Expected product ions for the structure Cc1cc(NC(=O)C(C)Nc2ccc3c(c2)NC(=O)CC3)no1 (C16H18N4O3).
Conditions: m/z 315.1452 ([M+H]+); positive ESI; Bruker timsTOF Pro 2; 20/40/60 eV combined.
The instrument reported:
MAJOR (> 30 %): 189.103 [C11H13N2O+]. MODERATE (5–30 %): 147.080	217.098 [C12H13N2O2+]. MINOR (≤ 5 %): 99.056 [C4H7N2O+]	118.066 [C8H8N+]	119.072	132.069 [C8H8N2+]	133.077 [C8H9N2+]	134.084 [C8H10N2+]	135.092 [C8H11N2+]	161.072 [C9H9N2O+]	162.079 [C9H10N2O+].
